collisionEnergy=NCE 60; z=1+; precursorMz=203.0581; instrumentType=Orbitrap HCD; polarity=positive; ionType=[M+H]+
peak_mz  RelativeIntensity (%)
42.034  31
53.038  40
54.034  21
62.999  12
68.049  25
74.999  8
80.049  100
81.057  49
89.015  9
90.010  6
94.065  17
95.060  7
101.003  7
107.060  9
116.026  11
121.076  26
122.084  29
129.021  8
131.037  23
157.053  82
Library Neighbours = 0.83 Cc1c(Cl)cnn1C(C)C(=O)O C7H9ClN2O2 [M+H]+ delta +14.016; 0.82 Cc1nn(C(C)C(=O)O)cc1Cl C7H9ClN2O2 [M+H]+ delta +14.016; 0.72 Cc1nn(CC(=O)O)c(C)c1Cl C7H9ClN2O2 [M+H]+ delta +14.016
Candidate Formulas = C8H11ClN2O2 (-0.4 ppm), C7H11N2O3P (+0.5 ppm), C6H7FN4O3 (+3.0 ppm), C4H9F3N4S (+4.1 ppm)
Formula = C8H11ClN2O2
Fragments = 157.053 C7H10ClN2+, 122.084 C7H10N2+, 80.049 C5H6N+
Rdbe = 4
Smiles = C(=O)(O)C(C)n1nc(C)c(Cl)c1C
